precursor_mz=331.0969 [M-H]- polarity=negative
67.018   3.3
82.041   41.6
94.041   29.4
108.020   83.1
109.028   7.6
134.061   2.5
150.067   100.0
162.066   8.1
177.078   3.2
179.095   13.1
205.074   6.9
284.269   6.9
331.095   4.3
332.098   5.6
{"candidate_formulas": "C8H19Cl2FN8O (-0.3 ppm), C16H17ClN4O2 (+0.5 ppm), C10H21FN2O7S (-3.5 ppm); 81 CHNOPSFCl formulas within 10 ppm", "formula": "C16H17ClN4O2", "precursor_ion": "C16H16ClN4O2-", "fragments": "150.067 C7H8N3O-; 108.020 C4H2N3O-; 82.041 C3H4N3-", "name": "1-(2-chloro-4-methylbenzoyl)-N-(1H-pyrazol-4-yl)pyrrolidine-3-carboxamide", "smiles": "c1(C(=O)N2CCC(C(=O)Nc3cn[nH]c3)C2)ccc(C)cc1Cl", "instrument": "Bruker timsTOF Pro 2", "collision_energy": "40 eV", "ccs": "182.4"}
